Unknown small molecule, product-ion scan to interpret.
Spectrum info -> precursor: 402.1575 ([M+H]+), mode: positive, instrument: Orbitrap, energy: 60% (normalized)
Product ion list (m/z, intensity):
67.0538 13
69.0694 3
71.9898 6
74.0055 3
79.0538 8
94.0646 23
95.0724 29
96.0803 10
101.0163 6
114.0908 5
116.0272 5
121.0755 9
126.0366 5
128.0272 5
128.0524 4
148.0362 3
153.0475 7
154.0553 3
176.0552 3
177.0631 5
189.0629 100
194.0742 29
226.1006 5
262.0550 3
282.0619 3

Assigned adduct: [M+H]+. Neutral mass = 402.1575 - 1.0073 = 401.1502 Da.
Taking C17H22F3N5OS from the 59 candidates at 5 ppm (+1.3 ppm error, RDBE 8).
Fragment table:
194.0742 C9H12N3S+, loss of C8H11F3N2O
189.0629 C8H8F3N2+, loss of C9H15N3OS
96.0803 C6H10N+, loss of C11H13F3N4OS
94.0646 C6H8N+, loss of C11H15F3N4OS
67.0538 C5H7+, loss of C12H16F3N5OS
Fragment-to-structure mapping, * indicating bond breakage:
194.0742 *Cc1nsc(N2CCC(C*)CC2)n1
189.0629 *CN(C)c1cc(C(F)(F)F)ccn1
96.0803 *CC1CCN(*)CC1
94.0646 *CC1CCN(*)CC1
What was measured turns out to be COCc1nsc(N2CCC(CN(C)c3cc(C(F)(F)F)ccn3)CC2)n1, i.e. C17H22F3N5OS.
